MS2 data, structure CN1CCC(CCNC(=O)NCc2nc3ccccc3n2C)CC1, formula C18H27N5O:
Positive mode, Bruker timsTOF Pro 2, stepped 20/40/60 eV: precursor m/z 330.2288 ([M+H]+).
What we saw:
**Big peaks** 145.076 [C9H9N2+],188.082 [C10H10N3O+]
**Mid-size peaks** 162.103 [C9H12N3+],330.230 [C18H28N5O+],169.134 [C9H17N2O+],143.155 [C8H19N2+],126.128 [C8H16N+]
**Small peaks** 128.050 [C9H6N+]
Ion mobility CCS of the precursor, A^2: 173.7
